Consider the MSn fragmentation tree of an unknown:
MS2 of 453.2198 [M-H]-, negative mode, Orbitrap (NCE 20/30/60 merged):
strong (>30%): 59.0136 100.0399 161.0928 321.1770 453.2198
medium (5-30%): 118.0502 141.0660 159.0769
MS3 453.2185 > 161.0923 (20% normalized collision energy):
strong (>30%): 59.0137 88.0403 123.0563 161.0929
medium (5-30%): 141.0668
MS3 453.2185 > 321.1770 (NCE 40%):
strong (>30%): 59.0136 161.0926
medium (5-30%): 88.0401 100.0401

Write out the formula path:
C17H33N4O10- -(C11H20N2O7)-> C6H13N2O3-
C17H33N4O10- -(C5H8O4)-> C12H25N4O6-
Q: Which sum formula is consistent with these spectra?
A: C17H34N4O10
Q: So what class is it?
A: Organooxygen compounds / Carbohydrates and carbohydrate conjugates
Q: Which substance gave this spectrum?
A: ribostamycin
Q: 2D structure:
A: NCC1OC(OC2C(N)CC(N)C(O)C2OC2OC(CO)C(O)C2O)C(N)C(O)C1O
